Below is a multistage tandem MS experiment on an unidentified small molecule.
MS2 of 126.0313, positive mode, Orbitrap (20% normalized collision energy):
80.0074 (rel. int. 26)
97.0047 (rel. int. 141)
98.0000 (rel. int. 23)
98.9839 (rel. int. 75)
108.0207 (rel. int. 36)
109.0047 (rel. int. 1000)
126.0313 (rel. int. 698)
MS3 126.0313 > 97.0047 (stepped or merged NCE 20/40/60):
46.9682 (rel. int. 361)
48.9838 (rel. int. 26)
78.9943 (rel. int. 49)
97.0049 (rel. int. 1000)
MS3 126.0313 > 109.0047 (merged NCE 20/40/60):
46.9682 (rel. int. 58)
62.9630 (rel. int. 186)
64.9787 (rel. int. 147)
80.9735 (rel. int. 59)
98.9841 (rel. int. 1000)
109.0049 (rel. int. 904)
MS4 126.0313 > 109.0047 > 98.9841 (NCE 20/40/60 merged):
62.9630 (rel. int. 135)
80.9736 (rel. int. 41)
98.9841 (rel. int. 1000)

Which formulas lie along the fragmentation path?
C2H9NO3P+ -(CH3N)-> CH6O3P+
C2H9NO3P+ -(H3N)-> C2H6O3P+
{"adduct": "[M+H]+", "formula": "C2H8NO3P", "smiles": "NCCP(=O)(O)O", "name": "(2-Aminoethyl)phosphonic acid", "reported_from": "Homo sapiens, Euphausia superba"}
